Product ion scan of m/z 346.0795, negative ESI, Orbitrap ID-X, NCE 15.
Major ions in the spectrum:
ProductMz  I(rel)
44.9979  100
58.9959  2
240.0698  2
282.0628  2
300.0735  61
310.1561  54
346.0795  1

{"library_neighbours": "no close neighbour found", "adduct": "[M+HCOO]-", "formula": "C13H19NO3S2", "precursor_ion": "C14H20NO5S2-"}
